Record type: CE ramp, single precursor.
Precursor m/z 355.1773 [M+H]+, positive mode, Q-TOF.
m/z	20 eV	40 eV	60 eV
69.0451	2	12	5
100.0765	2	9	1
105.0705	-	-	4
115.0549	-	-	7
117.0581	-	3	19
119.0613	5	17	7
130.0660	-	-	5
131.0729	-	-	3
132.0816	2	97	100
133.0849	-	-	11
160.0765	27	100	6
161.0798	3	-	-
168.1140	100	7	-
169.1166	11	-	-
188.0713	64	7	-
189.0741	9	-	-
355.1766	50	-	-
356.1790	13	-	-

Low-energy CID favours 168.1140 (C8H14N3O+), whereas high-energy CID favours 132.0816 (C9H10N+).
{"fragments": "188.0713 C11H10NO2+; 168.1140 C8H14N3O+; 160.0765 C10H10NO+; 132.0816 C9H10N+; 119.0613 C7H7N2+; 117.0581 C8H7N+; 69.0451 C3H5N2+", "formula": "C19H22N4O3", "smiles": "C1Cc2ccccc2N(CC(=O)N2CC(OC)CC2c2ncc[nH]2)C1=O"}
